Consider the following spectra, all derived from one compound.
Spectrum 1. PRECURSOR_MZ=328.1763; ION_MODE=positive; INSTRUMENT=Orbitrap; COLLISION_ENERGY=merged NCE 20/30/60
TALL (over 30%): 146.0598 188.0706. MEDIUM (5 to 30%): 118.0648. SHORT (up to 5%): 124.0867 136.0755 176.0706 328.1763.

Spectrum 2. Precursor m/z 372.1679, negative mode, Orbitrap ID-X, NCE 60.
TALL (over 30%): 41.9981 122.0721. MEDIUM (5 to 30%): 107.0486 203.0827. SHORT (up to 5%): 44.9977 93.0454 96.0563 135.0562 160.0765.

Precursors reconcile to 327.1690 from 328.1763 as [M+H]+; 327.1697 from 372.1679 as [M+HCOO]-.
Formula: C17H21N5O2
Fragments: from the [M+H]+ precursor, 188.0706 C11H10NO2+, 146.0598 C9H8NO+, 118.0648 C8H8N+
Smiles: CCc1nc(C(C)NC(=O)c2ccc3c(c2)CCN3C(C)=O)n[nH]1
Name: 1-acetyl-N-[1-(5-ethyl-1H-1,2,4-triazol-3-yl)ethyl]-2,3-dihydro-1H-indole-5-carboxamide
